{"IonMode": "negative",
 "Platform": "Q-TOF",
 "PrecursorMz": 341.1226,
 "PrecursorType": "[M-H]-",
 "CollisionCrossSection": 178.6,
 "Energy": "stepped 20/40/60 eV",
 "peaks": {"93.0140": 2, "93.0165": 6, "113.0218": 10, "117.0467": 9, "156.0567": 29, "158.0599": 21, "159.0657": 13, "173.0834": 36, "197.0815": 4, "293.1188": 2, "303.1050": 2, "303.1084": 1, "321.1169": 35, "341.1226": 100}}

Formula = C18H16F2N4O
Smiles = Cn1cnnc1-c1ccccc1NC(=O)CCc1cc(F)ccc1F
